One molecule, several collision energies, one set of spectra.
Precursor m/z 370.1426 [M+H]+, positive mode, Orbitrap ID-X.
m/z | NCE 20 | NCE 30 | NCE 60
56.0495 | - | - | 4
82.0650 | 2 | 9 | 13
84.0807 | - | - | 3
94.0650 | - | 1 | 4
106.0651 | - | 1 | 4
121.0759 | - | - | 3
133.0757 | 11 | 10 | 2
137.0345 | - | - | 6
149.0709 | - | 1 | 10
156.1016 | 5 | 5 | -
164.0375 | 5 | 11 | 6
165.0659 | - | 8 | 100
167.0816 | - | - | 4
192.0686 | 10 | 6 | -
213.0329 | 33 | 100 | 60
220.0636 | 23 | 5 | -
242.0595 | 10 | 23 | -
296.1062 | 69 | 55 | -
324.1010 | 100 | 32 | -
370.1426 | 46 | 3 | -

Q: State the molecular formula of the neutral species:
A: C16H23N3O5S
Q: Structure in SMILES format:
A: CCOC(=O)C1CCN(S(=O)(=O)c2cc3n(c2)CCCNC3=O)CC1
Q: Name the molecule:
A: ETHYL 1-({1-OXO-1H,2H,3H,4H,5H-PYRROLO[1,2-A][1,4]DIAZEPIN-8-YL}SULFONYL)PIPERIDINE-4-CARBOXYLATE
